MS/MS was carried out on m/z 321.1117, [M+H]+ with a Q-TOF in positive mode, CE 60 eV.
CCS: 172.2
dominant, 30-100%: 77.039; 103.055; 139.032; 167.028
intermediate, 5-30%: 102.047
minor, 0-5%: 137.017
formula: C15H17ClN4O2
smiles: Cc1cc(Cl)c(C(=O)NC2CCOC2c2ncn[nH]2)cc1C
